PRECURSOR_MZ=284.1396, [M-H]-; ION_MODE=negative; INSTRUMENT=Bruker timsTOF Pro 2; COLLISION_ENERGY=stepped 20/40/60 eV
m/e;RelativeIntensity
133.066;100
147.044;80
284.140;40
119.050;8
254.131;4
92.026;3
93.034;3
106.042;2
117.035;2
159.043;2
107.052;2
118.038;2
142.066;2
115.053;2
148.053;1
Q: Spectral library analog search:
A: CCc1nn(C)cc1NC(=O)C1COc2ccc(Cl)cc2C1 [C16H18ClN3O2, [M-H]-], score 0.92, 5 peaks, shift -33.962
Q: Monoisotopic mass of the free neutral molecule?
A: 285.1477
Q: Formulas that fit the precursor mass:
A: C16H19N3O2 (-3.0 ppm), C10H24ClN3O4 (+4.7 ppm), C9H24N3O5P (+5.3 ppm), C8H20FN5O5 (+7.1 ppm), C11H25ClFN3S (+9.5 ppm); 21 CHNOPSFCl formulas within 10 ppm
Q: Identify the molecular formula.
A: C16H19N3O2
Q: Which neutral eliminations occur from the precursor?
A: CH2O (formaldehyde) to 254.131
Q: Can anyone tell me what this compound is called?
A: N-(1,3,5-trimethyl-1H-pyrazol-4-yl)-3,4-dihydro-2H-1-benzopyran-3-carboxamide
Q: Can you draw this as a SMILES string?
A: Cc1nn(C)c(C)c1NC(=O)C1COc2ccccc2C1
